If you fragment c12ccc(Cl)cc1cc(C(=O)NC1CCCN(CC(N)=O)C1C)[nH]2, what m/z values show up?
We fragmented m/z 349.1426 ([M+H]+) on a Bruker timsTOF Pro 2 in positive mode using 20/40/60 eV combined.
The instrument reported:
79.0548,2 [C6H7+]
81.0706,5 [C6H9+]
98.0973,11 [C6H12N+]
110.0974,37 [C7H12N+]
123.0004,7
150.0114,7 [C8H5ClN+]
155.1190,27 [C8H15N2O+]
172.1452,3 [C8H18N3O+]
178.0065,23 [C9H5ClNO+]
275.0955,20 [C15H16ClN2O+]
304.1216,19 [C16H19ClN3O+]
349.1429,100 [C17H22ClN4O2+]
Ion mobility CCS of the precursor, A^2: 191.4
